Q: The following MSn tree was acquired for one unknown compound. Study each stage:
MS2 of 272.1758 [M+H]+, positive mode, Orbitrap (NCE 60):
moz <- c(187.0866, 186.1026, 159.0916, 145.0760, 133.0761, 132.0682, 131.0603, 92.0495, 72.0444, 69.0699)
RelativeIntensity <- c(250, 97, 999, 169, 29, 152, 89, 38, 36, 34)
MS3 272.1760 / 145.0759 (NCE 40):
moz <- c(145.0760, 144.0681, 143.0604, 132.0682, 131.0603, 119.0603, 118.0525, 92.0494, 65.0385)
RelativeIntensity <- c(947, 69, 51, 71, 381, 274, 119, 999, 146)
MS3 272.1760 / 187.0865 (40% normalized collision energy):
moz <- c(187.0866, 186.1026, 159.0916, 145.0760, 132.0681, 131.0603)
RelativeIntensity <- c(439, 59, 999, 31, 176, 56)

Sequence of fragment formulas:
C16H22N3O+, minus C7H13NO gives C9H9N2+
C16H22N3O+, minus C5H11N gives C11H11N2O+
Formula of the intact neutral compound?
C16H21N3O
Inferred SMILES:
O=C(CCCc1nc2ccccc2[nH]1)NC1CCCC1
